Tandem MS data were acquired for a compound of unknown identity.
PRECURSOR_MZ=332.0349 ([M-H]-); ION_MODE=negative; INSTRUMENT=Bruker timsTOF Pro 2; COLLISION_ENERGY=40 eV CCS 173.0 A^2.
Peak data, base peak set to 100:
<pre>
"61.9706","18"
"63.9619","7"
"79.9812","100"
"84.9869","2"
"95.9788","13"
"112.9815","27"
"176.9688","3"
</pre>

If [M-H]- is correct, the neutral compound is 332.0349 + 1.0073 = 333.0422 Da.
Candidates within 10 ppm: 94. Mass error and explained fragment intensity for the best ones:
C12H13F2N3O2S2 +1.4 ppm, 100%
C9H14F3N3O3S2 -2.1 ppm, 100%
C8H17Cl2N5O3S -2.2 ppm, 100%
In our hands C12H13F2N3O2S2 and C9H14F3N3O3S2 covered the product ions equally; we went with C12H13F2N3O2S2 (+1.4 ppm, RDBE 7).
Reading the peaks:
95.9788 C3N2S-, loss of C9H12F2NO2S
79.9812 H2NO2S-, loss of C12H10F2N2S
63.9619 O2S-, loss of C12H12F2N3S
61.9706 NOS-, loss of C12H12F2N2OS
So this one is 2-{[1-(2,5-difluorophenyl)propyl]amino}-1,3-thiazole-5-sulfonamide, C12H13F2N3O2S2, with SMILES CCC(Nc1ncc(S(N)(=O)=O)s1)c1cc(F)ccc1F.
Note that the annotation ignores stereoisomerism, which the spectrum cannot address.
